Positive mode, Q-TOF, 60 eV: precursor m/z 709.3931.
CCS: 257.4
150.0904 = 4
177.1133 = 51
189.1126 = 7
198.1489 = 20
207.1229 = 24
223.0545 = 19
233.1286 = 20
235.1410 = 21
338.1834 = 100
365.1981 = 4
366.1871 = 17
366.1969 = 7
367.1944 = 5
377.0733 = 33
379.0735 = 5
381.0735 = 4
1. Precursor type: [2M+Na]+
2. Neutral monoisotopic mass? 343.2008
3. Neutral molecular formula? C18H25N5O2
4. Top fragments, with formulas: 207.1229 C10H15N4O+; 198.1489 C11H20NO2+; 150.0904 C9H12NO+
5. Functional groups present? amide; alcohol; benzene ring
6. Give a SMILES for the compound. O=C(CCCn1nnc(-c2ccccc2)n1)N1CCCC(CO)CC1
